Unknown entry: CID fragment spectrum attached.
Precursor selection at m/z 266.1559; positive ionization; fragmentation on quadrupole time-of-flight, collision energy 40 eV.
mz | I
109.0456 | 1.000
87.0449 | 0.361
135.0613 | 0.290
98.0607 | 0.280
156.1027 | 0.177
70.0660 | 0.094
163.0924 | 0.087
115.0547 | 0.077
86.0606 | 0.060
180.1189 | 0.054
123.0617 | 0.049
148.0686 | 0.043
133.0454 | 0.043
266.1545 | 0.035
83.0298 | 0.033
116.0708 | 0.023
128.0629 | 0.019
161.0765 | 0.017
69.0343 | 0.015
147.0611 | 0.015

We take [M+H]+, so the intact neutral weighs 266.1559 - 1.0073 = 265.1486 Da.
For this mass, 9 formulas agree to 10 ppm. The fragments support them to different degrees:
C12H21F2NO3 -1.2 ppm, 39%
C15H20FNO2 +3.1 ppm, 100%
C8H17F2N7O +8.9 ppm, 50%
C10H23N3O3S +9.8 ppm, 44%
Alternative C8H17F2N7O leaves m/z 87.0449 unexplained; C15H20FNO2 annotates it as C4H7O2+.
Looks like C15H20FNO2 is the answer: fragments fit, +3.1 ppm, RDBE 6.
Here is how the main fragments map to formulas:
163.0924 C11H12F+, loss of C4H9NO2
156.1027 C8H14NO2+, loss of C7H7F
135.0613 C9H8F+, loss of C6H13NO2
109.0456 C7H6F+, loss of C8H15NO2; fluorobenzyl
98.0607 C5H8NO+, loss of C10H13FO
87.0449 C4H7O2+, loss of C11H14FN
70.0660 C4H8N+, loss of C11H13FO2; pyrrolinium (proline/pyrrolidine immonium)
Fragment-to-structure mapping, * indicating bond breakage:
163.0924 *CCCC(*)Cc1cccc(F)c1
156.1027 *C1CCCN1CCCC(=O)O
135.0613 *CC(*)Cc1cccc(F)c1
109.0456 *Cc1cccc(F)c1
The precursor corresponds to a C15H20FNO2 species with structure O=C(O)CCCN1CCCC1Cc1cccc(F)c1.
